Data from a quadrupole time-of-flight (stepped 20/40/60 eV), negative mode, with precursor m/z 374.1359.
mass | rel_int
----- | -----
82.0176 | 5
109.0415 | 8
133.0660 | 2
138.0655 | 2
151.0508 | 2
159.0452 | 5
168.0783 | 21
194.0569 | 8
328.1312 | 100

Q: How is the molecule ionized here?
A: [M+HCOO]-
Q: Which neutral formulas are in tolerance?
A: C17H19N3O4 (+0.4 ppm), C14H20FN3O5 (-3.0 ppm), C10H24N3O7P (+7.6 ppm), C14H29Cl2NOS (+9.1 ppm); 48 CHNOPSFCl formulas within 10 ppm
Q: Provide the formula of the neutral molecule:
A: C17H19N3O4
Q: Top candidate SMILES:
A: c1(CC(=O)NC2COCC2Oc2cn[nH]c2)ccc2c(c1)COC2
